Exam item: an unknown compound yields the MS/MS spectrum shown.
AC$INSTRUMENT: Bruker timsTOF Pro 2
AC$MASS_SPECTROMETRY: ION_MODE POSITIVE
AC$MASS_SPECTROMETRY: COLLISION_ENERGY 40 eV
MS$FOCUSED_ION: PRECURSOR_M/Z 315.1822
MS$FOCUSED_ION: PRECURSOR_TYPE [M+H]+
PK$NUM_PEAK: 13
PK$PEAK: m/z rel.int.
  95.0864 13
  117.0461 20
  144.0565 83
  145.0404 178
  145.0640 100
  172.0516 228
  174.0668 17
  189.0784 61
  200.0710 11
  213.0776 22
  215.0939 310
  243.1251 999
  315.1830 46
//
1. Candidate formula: C17H22N4O2
2. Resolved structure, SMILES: COC1(C)CC(NC(=O)c2cccc(-n3cncn3)c2)C1(C)C
